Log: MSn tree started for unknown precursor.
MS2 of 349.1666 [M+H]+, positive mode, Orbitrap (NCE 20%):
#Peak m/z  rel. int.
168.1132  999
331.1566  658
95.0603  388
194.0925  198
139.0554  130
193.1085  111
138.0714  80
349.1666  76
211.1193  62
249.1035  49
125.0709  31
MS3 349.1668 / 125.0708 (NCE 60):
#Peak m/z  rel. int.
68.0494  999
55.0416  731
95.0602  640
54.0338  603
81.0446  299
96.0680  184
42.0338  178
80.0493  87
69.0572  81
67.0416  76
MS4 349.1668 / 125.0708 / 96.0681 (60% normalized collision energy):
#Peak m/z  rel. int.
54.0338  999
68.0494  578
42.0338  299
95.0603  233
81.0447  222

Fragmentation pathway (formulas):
C17H22FN4O3+, minus C11H13FN2O2 gives C6H9N2O+, minus CHO gives C5H8N2+
1. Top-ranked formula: C17H21FN4O3
2. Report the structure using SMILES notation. Cn1cc(C2CN(C(=O)NCc3ccc(CO)c(F)c3)CCO2)cn1
